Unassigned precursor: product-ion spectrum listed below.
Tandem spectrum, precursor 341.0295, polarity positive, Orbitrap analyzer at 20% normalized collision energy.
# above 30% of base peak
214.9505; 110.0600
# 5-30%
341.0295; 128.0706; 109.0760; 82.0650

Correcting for [M+H]+, the parent compound comes out at 341.0295 - 1.0073 = 340.0222 Da.
The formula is C14H14BrFN2O2 (-0.1 ppm, RDBE 8).
Sub-formulas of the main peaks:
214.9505 C8H5BrFO+, loss of C6H10N2O
110.0600 C6H8NO+, loss of C8H7BrFNO
109.0760 C6H9N2+, loss of C8H6BrFO2
82.0650 C5H8N+, loss of C9H7BrFNO2
For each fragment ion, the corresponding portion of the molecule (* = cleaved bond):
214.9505 *C(=O)c1cc(F)cc(Br)c1C
110.0600 *Cc1coc(CC)n1
It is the C14H14BrFN2O2 compound drawn as CCc1nc(CNC(=O)c2cc(F)cc(Br)c2C)co1.
